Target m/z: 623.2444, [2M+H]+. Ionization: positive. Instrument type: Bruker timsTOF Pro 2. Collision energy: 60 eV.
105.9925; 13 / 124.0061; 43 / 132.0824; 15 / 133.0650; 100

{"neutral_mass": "311.1191", "formula": "C15H21NO4S", "precursor_ion": "C30H43N2O8S2+", "smiles": "CC(C)(C)S(=O)(=O)CC(=O)NC1c2ccccc2CC1O"}
